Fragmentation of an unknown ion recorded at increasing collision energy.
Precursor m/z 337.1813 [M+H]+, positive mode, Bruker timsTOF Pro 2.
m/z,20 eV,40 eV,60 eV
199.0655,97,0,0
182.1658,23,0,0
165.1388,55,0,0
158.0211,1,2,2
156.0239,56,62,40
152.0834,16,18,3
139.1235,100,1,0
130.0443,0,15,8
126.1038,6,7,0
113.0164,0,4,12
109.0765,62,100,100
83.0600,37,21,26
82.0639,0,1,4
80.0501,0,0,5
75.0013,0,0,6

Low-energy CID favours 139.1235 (C8H15N2+), whereas high-energy CID favours 109.0765 (C6H9N2+).
{"fragments": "199.0655 C7H11N4OS+; 182.1658 C10H20N3+; 165.1388 C10H17N2+; 156.0239 C5H6N3OS+; 152.0834 C7H10N3O+; 139.1235 C8H15N2+; 130.0443 C4H8N3S+; 113.0164 C4H5N2S+", "formula": "C15H24N6OS", "smiles": "CCc1nnc(NC(=O)NC(C)c2cn(C(C)(C)C)nc2C)s1"}
